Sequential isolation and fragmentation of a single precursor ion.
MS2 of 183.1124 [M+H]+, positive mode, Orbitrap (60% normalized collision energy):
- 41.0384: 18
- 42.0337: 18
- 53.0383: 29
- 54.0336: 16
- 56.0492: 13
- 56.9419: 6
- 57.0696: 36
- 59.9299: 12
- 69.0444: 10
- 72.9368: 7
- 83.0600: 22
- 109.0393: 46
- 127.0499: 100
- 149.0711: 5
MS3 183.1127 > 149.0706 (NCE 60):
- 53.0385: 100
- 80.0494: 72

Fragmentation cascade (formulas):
C9H15N2O2+ -(CH6O)-> C8H9N2O+
formula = C9H14N2O2
smiles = CCC(C)n1nc(C(=O)O)cc1C
